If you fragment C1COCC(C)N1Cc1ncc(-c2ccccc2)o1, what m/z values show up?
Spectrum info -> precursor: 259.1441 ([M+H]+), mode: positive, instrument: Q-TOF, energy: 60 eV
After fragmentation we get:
77.039/76.5
102.046/3.5
103.054/100.0
105.034/33.7
114.092/15.0
